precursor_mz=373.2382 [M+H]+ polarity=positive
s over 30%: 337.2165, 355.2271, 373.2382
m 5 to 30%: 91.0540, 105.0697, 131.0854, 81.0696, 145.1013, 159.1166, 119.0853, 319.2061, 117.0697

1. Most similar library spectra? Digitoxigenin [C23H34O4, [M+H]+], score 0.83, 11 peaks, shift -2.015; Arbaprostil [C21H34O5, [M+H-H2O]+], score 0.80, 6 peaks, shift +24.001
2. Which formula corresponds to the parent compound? C23H32O4
3. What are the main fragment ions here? 355.2271 C23H31O3+; 337.2165 C23H29O2+; 91.0540 C7H7+
4. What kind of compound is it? Lipids and lipid-like molecules > Steroids and steroid derivatives > Steroid lactones
5. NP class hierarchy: Terpenoids / Steroids
6. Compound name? Xysmalogenin
7. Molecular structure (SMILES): OC1CCC2(C)C(=CCC3C2CCC2(C)C(C4=CC(=O)OC4)CCC32O)C1
8. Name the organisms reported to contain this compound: Periploca sepium, Gomphocarpus sinaicus, Asclepias syriaca, Asclepias curassavica
9. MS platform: Orbitrap ID-X
10. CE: merged NCE 15/20/60
